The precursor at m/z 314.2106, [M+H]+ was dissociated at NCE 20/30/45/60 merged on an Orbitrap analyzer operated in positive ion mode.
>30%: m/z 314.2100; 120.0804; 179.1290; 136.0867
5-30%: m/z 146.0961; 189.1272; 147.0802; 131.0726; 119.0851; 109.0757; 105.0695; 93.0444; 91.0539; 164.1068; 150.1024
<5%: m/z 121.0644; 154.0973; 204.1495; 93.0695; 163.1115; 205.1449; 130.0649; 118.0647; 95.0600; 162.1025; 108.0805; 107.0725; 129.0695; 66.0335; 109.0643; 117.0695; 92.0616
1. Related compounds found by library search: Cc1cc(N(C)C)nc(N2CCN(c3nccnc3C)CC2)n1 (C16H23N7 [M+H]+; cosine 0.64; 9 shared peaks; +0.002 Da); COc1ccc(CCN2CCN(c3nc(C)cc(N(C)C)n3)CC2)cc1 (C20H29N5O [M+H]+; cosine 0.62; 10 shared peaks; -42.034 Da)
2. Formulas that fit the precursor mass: C15H28ClN5 (0.0 ppm), C15H27F4NO (+1.4 ppm), C20H27NO2 (-2.7 ppm), C11H29FN5O2P (-3.1 ppm); 8 CHNOPSFCl formulas within 5 ppm
3. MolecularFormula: C20H27NO2
4. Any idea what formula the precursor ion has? C20H28NO2+
5. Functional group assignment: alcohol, aniline nitrogen, benzene ring
6. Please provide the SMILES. Cc1ccc(NCC(O)COc2cc(C)ccc2C(C)C)cc1
7. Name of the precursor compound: 1-(2-isopropyl-5-methylphenoxy)-3-(4-toluidino)-2-propanol
